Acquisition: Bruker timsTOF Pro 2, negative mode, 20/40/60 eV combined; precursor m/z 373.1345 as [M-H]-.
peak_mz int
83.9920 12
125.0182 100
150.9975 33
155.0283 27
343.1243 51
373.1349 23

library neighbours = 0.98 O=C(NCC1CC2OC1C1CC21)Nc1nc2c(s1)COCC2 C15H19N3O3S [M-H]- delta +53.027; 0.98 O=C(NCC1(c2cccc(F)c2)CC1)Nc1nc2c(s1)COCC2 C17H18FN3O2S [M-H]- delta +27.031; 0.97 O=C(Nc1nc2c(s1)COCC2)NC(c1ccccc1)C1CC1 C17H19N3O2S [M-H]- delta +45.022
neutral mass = 374.1413
formula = C18H22N4O3S
rdbe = 10
smiles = CN(C)C(=O)c1cccc(CCNC(=O)Nc2nc3c(s2)COCC3)c1
